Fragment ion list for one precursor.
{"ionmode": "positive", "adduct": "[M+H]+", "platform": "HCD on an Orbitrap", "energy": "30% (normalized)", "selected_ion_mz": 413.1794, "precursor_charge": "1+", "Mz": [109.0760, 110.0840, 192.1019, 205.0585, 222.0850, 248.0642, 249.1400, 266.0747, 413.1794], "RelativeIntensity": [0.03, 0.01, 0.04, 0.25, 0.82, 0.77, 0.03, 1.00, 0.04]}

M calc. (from [M+H]+): 413.1794 - 1.0073 = 412.1721 Da
67 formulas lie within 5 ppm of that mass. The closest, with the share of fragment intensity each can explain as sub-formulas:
C19H23F3N4O3 -0.2 ppm, 100%
C23H26FN2O2P +1.3 ppm, 100%
C20H27F2N2O3P -1.5 ppm, 100%
C14H21FN10O4 -2.4 ppm, 100%
Fragment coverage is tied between C19H23F3N4O3 and C14H21FN10O4; the assignment is C19H23F3N4O3 (-0.2 ppm, RDBE 9).
Fragment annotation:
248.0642 C9H9F3N3O2+, loss of C10H15NO
222.0850 C8H11F3N3O+, loss of C11H13NO2
205.0585 C8H8F3N2O+, loss of C11H16N2O2
192.1019 C11H14NO2+, loss of C8H10F3N3O
109.0760 C6H9N2+, loss of C13H15F3N2O3
Possible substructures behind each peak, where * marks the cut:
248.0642 *C(=O)N1CCC(c2nnc(C(F)(F)F)o2)CC1
222.0850 *N1CCC(c2nnc(C(F)(F)F)o2)CC1
205.0585 *CCC(CC*)c1nnc(C(F)(F)F)o1
192.1019 *C(=O)Nc1ccc(OCCCC)cc1
Best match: CCCCOc1ccc(NC(=O)N2CCC(c3nnc(C(F)(F)F)o3)CC2)cc1 [C19H23F3N4O3]
